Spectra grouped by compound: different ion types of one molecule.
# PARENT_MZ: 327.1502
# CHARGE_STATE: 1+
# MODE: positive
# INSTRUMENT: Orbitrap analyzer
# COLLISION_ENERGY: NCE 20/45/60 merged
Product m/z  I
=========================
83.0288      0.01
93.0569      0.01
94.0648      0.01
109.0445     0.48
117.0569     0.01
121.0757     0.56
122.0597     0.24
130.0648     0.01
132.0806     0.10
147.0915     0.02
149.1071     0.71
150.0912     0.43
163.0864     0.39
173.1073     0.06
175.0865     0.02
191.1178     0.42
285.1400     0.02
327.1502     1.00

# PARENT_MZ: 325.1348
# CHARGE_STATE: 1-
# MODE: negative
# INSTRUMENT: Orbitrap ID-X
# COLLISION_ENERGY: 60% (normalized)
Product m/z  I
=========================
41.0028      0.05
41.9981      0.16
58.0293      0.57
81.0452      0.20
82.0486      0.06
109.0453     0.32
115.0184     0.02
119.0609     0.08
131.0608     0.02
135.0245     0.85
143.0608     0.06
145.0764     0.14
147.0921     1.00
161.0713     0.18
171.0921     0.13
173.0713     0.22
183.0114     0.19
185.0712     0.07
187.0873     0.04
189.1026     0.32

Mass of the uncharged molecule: 326.1429 from 327.1502 as [M+H]+; 326.1421 from 325.1348 as [M-H]-.
formula: C19H19FN2O2
fragments: from the [M+H]+ precursor, 191.1178 C11H15N2O+, 150.0912 C9H12NO+, 149.1071 C9H13N2+, 121.0757 C7H9N2+, 109.0445 C7H6F+
smiles: CC(=O)Nc1cccc2c1CCCN2C(=O)Cc1cccc(F)c1
